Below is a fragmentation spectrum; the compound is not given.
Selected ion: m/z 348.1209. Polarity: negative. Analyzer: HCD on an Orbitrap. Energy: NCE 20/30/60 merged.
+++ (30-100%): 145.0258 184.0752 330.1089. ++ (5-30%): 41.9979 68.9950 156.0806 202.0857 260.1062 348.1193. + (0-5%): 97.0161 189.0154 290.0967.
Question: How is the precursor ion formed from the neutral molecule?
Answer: [M-H]-
Question: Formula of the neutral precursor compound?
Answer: C19H18F3NO2
Question: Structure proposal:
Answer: O=C(NCC1(O)CCc2ccccc2C1)c1ccccc1C(F)(F)F
